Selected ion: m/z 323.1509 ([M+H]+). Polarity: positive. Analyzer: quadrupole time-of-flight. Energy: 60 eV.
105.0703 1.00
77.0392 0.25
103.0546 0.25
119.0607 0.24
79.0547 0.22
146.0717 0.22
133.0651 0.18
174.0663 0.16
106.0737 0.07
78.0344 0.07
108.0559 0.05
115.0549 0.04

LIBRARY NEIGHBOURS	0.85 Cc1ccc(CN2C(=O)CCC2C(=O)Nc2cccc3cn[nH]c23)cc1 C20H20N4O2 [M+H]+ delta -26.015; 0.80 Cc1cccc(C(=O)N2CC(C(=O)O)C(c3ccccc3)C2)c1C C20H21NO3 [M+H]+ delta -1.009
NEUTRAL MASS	322.1430
FORMULA	C18H18N4O2
FRAGMENTS	174.0663 C9H8N3O+, 146.0717 C8H8N3+, 133.0651 C9H9O+, 115.0549 C9H7+, 105.0703 C8H9+, 103.0546 C8H7+, 79.0547 C6H7+, 77.0392 C6H5+
RDBE	12
SMILES	Cc1cc2ncc(C(=O)NC3CCOc4ccccc43)c(C)n2n1
